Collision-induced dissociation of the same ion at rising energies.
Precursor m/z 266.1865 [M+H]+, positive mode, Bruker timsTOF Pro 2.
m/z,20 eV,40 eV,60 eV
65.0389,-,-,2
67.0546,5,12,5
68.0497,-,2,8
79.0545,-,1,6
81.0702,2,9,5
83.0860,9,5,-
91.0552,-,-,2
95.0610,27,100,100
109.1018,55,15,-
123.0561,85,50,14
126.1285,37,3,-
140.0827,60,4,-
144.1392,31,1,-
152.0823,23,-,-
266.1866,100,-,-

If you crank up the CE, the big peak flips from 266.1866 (C14H24N3O2+) to 95.0610 (C5H7N2+).
1. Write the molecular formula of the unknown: C14H23N3O2
2. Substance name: 2-(1-methyl-1H-pyrazol-4-yl)-N-{[(2R,3R)-2-(propan-2-yl)oxolan-3-yl]methyl}acetamide
3. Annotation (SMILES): C1CC(CNC(=O)Cc2cnn(C)c2)C(C(C)C)O1
